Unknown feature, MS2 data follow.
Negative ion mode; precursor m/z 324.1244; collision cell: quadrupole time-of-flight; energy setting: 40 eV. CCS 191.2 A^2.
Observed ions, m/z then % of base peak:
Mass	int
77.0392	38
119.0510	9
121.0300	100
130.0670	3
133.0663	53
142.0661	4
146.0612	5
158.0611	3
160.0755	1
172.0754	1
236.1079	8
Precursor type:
[M-H]-
Formula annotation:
C19H19NO4
Resolved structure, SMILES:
CC1(c2ccccc2)CN(C(=O)c2cccc(C(=O)O)c2)CCO1
